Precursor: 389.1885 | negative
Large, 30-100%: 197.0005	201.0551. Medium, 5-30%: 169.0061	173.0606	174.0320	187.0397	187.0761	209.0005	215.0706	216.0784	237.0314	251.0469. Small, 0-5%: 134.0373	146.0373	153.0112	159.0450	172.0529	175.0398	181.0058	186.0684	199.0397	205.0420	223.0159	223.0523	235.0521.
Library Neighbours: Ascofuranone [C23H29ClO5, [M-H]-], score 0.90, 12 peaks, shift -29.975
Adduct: [M-H]-
Candidate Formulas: C23H31ClO3 (-1.0 ppm), C17H26N8OS (+1.9 ppm), C18H31ClF4O2 (+2.3 ppm), C24H26F4 (-3.3 ppm); 39 CHNOPSFCl formulas within 5 ppm
Formula: C23H31ClO3
Class: Prenol lipids / Sesquiterpenoids
Smiles: CC(C)=CCCC(C)=CCCC(C)=CCc1c(O)c(Cl)c(C)c(C=O)c1O
Name: Ilicicolin A
Instrument: Orbitrap ID-X
Collision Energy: NCE 60
